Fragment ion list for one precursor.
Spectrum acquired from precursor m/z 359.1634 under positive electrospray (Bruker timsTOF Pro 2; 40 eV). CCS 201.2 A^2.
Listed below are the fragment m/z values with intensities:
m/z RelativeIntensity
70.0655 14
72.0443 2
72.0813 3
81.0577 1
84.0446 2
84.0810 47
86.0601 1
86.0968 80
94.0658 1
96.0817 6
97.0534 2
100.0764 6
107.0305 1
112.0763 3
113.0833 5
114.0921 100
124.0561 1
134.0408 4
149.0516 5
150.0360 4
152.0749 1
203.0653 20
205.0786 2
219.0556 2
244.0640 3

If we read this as [M+H]+, the neutral should be 359.1634 - 1.0073 = 358.1561 Da.
Formula: C17H19FN6O2, +2.2 ppm, RDBE 11 (one of 74 candidates at 10 ppm).
MS2 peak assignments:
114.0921 C6H12NO+, loss of C11H8FN5O
100.0764 C5H10NO+, loss of C12H10FN5O; methylene-morpholinium
86.0968 C5H12N+, loss of C12H8FN5O2
84.0810 C5H10N+, loss of C12H10FN5O2
70.0655 C4H8N+, loss of C13H12FN5O2
All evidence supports C17H19FN6O2 with the connectivity n1cnn(Cc2ccc(-c3noc(C4CN(C)CC(C)O4)n3)cc2F)c1.
